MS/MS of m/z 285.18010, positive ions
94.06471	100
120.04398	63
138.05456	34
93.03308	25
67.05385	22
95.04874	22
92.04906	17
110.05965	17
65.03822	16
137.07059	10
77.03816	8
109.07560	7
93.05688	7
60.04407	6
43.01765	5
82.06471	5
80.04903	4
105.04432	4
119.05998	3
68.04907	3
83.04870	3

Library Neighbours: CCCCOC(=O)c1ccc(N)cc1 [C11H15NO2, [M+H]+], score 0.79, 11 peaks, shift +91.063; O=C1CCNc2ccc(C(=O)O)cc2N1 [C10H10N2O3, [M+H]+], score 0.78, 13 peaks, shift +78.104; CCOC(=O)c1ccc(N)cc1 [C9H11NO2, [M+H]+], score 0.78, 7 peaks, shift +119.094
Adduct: [M+H]+
Formula: C14H24N2O4
Fragments: 138.05456 C7H8NO2+, 120.04398 C7H6NO+, 94.06471 C6H8N+
Name: Oseltamivir acid
Smiles: CCC(CC)OC1C=C(C(=O)O)CC(N)C1NC(C)=O
Instrument: Orbitrap ID-X
Collision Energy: NCE 60
